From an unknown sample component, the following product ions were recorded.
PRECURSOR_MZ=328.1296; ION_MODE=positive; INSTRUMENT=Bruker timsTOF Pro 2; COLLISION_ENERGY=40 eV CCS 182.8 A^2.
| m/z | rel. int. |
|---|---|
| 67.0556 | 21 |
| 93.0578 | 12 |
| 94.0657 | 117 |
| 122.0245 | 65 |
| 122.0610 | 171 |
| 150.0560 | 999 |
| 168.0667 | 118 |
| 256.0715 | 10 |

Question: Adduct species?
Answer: [M+H]+
Question: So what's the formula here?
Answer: C17H17N3O4
Question: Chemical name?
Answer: 5-(2-cyclobutyl-1,3-oxazol-4-yl)-3-(3,4-dimethoxyphenyl)-1,2,4-oxadiazole
Question: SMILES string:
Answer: COc1ccc(-c2noc(-c3coc(C4CCC4)n3)n2)cc1OC
